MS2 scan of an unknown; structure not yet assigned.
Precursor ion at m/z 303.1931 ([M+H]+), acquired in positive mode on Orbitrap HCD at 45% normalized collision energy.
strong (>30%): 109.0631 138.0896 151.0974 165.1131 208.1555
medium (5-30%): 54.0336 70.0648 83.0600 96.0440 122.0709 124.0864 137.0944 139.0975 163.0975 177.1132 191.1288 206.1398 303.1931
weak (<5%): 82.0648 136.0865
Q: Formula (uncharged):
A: C15H22N6O
Q: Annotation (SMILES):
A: Cc1oncc1CN1CCN(c2ccc(N(C)C)nn2)CC1
